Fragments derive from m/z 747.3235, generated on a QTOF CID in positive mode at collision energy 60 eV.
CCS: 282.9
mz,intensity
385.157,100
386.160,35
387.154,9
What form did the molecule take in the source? [2M+Na]+. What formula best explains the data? C19H26N2O3S. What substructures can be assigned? sulfonamide; benzene ring; pyridine. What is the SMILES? CCCOc1cc(C)c(C(C)C)cc1S(=O)(=O)NCc1ccccn1.
